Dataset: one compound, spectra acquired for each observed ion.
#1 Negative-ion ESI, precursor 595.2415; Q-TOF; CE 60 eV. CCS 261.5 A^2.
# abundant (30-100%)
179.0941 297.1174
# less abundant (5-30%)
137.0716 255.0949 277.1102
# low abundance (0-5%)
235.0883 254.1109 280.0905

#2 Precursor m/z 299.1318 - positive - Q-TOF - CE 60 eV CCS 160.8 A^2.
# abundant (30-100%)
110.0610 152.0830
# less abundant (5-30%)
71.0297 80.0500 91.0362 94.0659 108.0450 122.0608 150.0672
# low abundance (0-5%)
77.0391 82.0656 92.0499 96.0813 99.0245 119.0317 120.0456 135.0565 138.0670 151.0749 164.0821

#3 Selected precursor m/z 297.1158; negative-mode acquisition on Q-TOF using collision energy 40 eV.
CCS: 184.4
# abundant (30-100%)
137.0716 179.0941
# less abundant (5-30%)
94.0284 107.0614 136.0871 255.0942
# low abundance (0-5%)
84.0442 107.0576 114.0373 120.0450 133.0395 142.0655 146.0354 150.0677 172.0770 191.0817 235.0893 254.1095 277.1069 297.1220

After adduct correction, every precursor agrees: 298.1244 from 595.2415 as [2M-H]-, 298.1245 from 299.1318 as [M+H]+, 298.1231 from 297.1158 as [M-H]-.
Give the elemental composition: C13H16F2N4O2
Dominant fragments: from the [2M-H]- precursor, 297.1174 C13H15F2N4O2-; 277.1102 C13H14FN4O2-; 254.1109 C12H14F2N3O-; 179.0941 C8H11N4O-; 137.0716 C7H9N2O-
Structure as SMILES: Nc1nc(O)cc(C2CCN(C(=O)C3CC(F)(F)C3)C2)n1
